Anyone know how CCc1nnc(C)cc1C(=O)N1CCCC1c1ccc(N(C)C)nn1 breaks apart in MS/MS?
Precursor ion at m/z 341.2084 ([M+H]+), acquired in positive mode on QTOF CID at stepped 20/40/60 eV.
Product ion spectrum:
strong (>30%): 176.119 [C10H14N3+] 341.211 [C18H25N6O+]
medium (5-30%): 132.073 133.078 [C8H9N2+] 149.072 [C8H9N2O+] 161.095 166.099 [C8H12N3O+] 191.130 [C10H15N4+]
